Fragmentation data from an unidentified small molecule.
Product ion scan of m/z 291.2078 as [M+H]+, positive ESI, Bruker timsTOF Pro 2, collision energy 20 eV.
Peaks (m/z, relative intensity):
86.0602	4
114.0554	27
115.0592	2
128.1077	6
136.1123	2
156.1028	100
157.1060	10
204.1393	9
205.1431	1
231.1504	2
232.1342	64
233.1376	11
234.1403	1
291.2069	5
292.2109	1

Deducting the [M+H]+ adduct from the precursor gives 291.2078 - 1.0073 = 290.2005 Da.
Accurate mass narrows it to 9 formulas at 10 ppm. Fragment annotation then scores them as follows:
C14H27FN2O3 -0.2 ppm, 57%
C17H26N2O2 +3.8 ppm, 88%
C12H27ClN6 +6.7 ppm, 5%
C14H30N2O2S -7.8 ppm, 58%
C10H23FN8O +9.1 ppm, 10%
Looks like C17H26N2O2 is the answer: fragments fit, +3.8 ppm, RDBE 6.
Fragment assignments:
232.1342 C14H18NO2+, loss of C3H9N
204.1393 C13H18NO+, loss of C4H9NO
156.1028 C8H14NO2+, loss of C9H13N
128.1077 C7H14NO+, loss of C10H13NO
114.0554 C5H8NO2+, loss of C12H19N
Structure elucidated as Cc1cc(C)cc(N(C)C(=O)CCCC(=O)NC(C)C)c1; its formula is C17H26N2O2.
